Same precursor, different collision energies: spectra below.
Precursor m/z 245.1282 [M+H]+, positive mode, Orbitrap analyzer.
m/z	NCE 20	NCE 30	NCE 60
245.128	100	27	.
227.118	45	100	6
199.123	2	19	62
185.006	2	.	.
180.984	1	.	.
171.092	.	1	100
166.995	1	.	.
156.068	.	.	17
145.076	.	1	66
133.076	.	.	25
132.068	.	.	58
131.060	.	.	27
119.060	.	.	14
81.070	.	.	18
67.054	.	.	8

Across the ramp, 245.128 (C14H17N2O2+) is the base peak at the low end and 171.092 (C11H11N2+) at the high end.
Major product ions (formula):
227.118 C14H15N2O+, 199.123 C13H15N2+, 171.092 C11H11N2+, 156.068 C10H8N2+, 145.076 C9H9N2+, 133.076 C8H9N2+, 132.068 C8H8N2+, 131.060 C8H7N2+
Best-fit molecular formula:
C14H16N2O2
What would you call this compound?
2-(1H-1,3-benzodiazol-2-yl)cyclohexane-1-carboxylic acid
Suggested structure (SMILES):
O=C(O)C1CCCCC1c1nc2ccccc2[nH]1
